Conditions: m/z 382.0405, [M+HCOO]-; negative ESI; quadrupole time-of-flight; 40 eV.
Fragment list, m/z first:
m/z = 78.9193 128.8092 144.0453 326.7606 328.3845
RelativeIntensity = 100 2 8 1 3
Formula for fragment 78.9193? Br-. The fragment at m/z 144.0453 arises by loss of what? C6H11BrN2O3. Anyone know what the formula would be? C14H16BrN3O2. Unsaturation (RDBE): 8. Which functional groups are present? urea; benzene ring; aryl bromide. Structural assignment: Cc1cc(CNC(=O)NCc2cccc(C)c2Br)on1.
